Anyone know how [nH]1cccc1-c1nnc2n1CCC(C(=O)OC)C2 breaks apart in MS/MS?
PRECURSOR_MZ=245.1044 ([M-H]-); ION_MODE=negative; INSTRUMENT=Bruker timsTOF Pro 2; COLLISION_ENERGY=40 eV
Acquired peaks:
**strong, above 30% of base peak** 91.030 [C5H3N2-],159.068 [C8H7N4-],185.083 [C10H9N4-],187.064 [C9H7N4O-]
**medium, 5-30%** 67.018 [C4H3O-],159.081,183.067 [C10H7N4-],213.078 [C11H9N4O-]
